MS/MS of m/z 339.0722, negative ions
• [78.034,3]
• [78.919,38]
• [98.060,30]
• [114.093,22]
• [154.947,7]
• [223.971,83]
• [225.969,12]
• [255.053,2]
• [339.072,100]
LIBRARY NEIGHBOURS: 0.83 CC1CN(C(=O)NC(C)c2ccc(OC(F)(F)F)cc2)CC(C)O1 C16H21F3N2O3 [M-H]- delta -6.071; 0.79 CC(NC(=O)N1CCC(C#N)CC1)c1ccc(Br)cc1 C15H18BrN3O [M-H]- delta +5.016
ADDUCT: [M-H]-
FORMULA: C15H21BrN2O2
FRAGMENTS: 223.971 C9H7BrNO-; 98.060 C5H8NO-; 78.919 Br-
SMILES: CC(NC(=O)N1CCCC(C)(O)C1)c1ccc(Br)cc1
INSTRUMENT: Bruker timsTOF Pro 2
COLLISION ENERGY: stepped 20/40/60 eV
CCS: 174.0
